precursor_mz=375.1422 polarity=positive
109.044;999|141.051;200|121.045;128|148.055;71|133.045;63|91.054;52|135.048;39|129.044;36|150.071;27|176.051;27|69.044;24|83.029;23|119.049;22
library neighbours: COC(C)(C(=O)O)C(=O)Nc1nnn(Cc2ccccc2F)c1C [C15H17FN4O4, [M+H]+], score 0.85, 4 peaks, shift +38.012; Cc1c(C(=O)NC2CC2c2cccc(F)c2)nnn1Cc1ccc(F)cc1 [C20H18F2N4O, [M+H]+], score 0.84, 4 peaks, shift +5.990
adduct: [M+H]+
candidate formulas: C19H17F3N4O (-1.4 ppm), C22H16F2N4 (+1.7 ppm), C14H15FN10O2 (-3.8 ppm), C16H26N2O4S2 (+4.1 ppm); 52 CHNOPSFCl formulas within 5 ppm
formula: C19H17F3N4O
rdbe: 12
groups: amide, benzene ring, aryl fluoride
smiles: CC(c1ccc(F)c(F)c1)N(C)C(=O)c1cn(Cc2cccc(F)c2)nn1
instrument: Orbitrap ID-X
collision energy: NCE 60
